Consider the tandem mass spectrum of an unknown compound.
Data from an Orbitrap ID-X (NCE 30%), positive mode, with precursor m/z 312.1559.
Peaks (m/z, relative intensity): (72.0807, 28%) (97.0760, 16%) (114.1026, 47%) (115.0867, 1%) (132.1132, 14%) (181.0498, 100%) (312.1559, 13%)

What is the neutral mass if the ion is [M+H]+? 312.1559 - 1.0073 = 311.1486 Da.
We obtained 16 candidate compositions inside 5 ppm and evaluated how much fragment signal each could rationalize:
C14H21N3O5 +1.6 ppm, 100%
C7H18F5N7O -2.2 ppm, 69%
C12H23F2N3O2S +2.3 ppm, 100%
C15H17N7O -2.7 ppm, 52%
C9H22ClN7O3 +4.4 ppm, 100%
Tie-break: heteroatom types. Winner C14H21N3O5 (+1.6 ppm, RDBE 6); runner-up C9H22ClN7O3 needs more element kinds.
So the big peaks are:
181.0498 C9H9O4+, loss of C5H13N3O
132.1132 C5H14N3O+, loss of C9H8O4
114.1026 C5H12N3+, loss of C9H10O5
97.0760 C5H9N2+, loss of C9H13NO5
Annotation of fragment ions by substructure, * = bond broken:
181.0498 *C(=O)c1cc(OC)c(O)c(OC)c1
132.1132 *OCCCCN=C(N)N
114.1026 *CCCCN=C(N)N
The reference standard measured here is Leonurine, C14H21N3O5, COc1cc(C(=O)OCCCCN=C(N)N)cc(OC)c1O.
Natural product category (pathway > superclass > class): Shikimates and Phenylpropanoids; Phenolic acids (C6-C1); Simple phenolic acids
